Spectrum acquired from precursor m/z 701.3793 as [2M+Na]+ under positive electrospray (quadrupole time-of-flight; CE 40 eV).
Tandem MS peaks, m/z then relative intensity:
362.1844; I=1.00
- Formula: C20H25N3O2
- Fragment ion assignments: 362.1844 C20H25N3NaO2+
